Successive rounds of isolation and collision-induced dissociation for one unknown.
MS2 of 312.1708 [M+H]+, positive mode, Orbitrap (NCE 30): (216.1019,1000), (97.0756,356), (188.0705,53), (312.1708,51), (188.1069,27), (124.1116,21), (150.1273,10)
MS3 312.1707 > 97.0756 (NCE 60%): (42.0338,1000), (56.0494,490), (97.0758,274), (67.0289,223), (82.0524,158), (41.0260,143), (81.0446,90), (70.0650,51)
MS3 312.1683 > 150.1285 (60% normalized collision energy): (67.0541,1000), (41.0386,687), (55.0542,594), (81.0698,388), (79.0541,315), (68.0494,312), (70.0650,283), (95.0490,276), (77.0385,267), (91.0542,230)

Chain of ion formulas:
C18H22N3O2+ -(C13H13NO2)-> C5H9N2+
{"formula": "C18H21N3O2", "smiles": "CCc1ccc(N2C(=O)CC(Cn3nc(C)cc3C)C2=O)cc1"}
